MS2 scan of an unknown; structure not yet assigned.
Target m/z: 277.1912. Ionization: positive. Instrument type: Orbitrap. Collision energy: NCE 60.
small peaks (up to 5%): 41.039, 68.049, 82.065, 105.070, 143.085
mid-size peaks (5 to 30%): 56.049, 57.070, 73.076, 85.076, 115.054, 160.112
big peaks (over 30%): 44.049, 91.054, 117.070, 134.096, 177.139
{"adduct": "[M+H]+", "neutral_mass": "276.1838", "fragments": "117.070 C9H9+, 91.054 C7H7+, 44.049 C2H6N+", "diagnostic_ions": "91.054 = benzyl/tropylium, 57.070 = butyl cation", "formula": "C16H24N2O2", "rdbe": "6", "smiles": "CC(C)(C)OC(=O)N1CCNCC1Cc1ccccc1", "name": "(S)-1-Boc-2-benzylpiperazine"}
